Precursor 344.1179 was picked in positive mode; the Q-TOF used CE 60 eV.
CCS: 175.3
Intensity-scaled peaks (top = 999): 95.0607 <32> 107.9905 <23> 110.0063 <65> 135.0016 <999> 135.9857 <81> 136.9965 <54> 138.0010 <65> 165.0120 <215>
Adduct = [M+H]+
Formula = C16H17N5O2S
Smiles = Cn1cc(C2CCCN2C(=O)Cn2cnc3sccc3c2=O)cn1
